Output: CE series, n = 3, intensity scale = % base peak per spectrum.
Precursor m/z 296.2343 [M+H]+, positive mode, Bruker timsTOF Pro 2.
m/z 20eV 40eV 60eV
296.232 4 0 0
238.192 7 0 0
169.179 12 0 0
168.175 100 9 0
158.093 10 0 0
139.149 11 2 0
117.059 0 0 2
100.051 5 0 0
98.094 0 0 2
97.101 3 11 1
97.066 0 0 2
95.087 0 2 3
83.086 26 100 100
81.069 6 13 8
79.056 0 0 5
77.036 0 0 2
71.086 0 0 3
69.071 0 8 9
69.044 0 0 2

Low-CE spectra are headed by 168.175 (C11H22N+); high-CE spectra are headed by 83.086 (C6H11+).
Q: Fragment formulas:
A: 168.175 C11H22N+, 158.093 C6H12N3O2+, 139.149 C10H19+, 97.101 C7H13+, 83.086 C6H11+, 81.069 C6H9+
Q: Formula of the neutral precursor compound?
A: C16H29N3O2
Q: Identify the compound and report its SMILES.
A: COC(C)c1noc(CNC2CCCCC2C(C)(C)C)n1
